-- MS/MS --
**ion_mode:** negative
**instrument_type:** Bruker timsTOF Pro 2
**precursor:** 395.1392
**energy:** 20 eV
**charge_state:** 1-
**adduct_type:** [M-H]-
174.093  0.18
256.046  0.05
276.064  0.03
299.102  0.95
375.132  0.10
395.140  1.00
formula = C20H20F4N2O2
groups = amide, benzene ring, trifluoromethyl, aryl fluoride
smiles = CC(C)C(NC(=O)c1ccccc1F)C(=O)NCc1cccc(C(F)(F)F)c1
